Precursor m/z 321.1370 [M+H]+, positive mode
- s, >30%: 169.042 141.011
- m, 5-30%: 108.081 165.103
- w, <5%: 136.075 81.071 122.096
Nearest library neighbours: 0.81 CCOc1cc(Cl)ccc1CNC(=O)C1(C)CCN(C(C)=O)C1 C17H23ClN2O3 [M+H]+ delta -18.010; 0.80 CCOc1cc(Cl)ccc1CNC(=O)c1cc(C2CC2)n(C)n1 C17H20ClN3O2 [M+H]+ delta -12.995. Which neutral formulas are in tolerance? C14H24O6S (+1.1 ppm), C17H21ClN2O2 (+1.8 ppm), C16H21N2O3P (+2.3 ppm), C9H18FN8O2P (+7.1 ppm), C10H15F3N8O (-7.4 ppm); 48 CHNOPSFCl formulas within 10 ppm. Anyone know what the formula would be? C17H21ClN2O2. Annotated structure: CCOc1ccc(CNC(=O)C2(C#N)CCCCC2)cc1Cl. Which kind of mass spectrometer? Bruker timsTOF Pro 2. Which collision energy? 20 eV. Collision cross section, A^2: 261.1.
